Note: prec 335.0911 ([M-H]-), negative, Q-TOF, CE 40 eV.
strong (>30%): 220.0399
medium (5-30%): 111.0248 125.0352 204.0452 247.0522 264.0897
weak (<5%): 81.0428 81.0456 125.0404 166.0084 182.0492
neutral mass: 336.0989
precursor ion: C15H16ClN4O3-
fragments: 166.0084 C8H5ClNO-; 125.0352 C5H5N2O2-; 81.0456 C4H5N2-
formula: C15H17ClN4O3
rdbe: 9
groups: carboxylic acid, amide, tertiary amine, benzene ring, pyrazole, aryl chloride
smiles: CN(C)Cc1ccc(NC(=O)c2cc(C(=O)O)nn2C)cc1Cl
name: 5-({3-chloro-4-[(dimethylamino)methyl]phenyl}carbamoyl)-1-methyl-1H-pyrazole-3-carboxylic acid
